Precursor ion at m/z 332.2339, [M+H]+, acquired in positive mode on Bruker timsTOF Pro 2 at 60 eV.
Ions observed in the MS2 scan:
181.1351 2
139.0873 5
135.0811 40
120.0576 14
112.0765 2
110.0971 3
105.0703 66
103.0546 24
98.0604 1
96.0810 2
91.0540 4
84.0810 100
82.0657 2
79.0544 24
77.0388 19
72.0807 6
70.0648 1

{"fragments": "135.0811 C9H11O+; 105.0703 C8H9+; 103.0546 C8H7+; 84.0810 C5H10N+; 79.0544 C6H7+", "formula": "C19H29N3O2", "rdbe": "7", "smiles": "COc1ccccc1CCNC(=O)N1CCCC1CN1CCCC1"}
